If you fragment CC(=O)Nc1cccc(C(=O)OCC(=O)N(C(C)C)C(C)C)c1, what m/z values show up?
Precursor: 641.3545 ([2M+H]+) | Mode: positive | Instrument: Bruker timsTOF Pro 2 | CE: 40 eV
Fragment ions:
* 162.0554	100 (C9H8NO2+)
* 220.0590	7 (C11H10NO4+)
* 279.1359	20 (C14H19N2O4+)
* 321.1818	38 (C17H25N2O4+)
Collision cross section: 251.4
